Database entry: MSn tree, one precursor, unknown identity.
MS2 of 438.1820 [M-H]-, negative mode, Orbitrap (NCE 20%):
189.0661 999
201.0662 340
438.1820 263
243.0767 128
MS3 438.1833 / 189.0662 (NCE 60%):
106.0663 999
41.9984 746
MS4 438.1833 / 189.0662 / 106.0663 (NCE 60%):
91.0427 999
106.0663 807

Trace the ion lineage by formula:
C27H24N3O3-, minus C17H15NO gives C10H9N2O2-, minus C3HNO2 gives C7H8N-
FORMULA: C27H25N3O3
SMILES: c1ccc(N2C(=O)NC(CCC(=O)N3Cc4ccccc4-c4ccccc4C3)C2=O)cc1C
